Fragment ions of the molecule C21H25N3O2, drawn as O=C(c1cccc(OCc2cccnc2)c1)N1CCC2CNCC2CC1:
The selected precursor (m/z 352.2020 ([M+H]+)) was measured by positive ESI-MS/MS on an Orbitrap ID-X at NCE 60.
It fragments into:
55.018 52
65.039 45
82.065 55
92.049 999
93.057 126
110.096 28
120.020 43
129.070 116
130.065 38
139.123 59
154.065 59
155.073 47
156.081 606
166.065 51
167.073 67
169.065 30
183.068 65
184.076 331
212.071 162
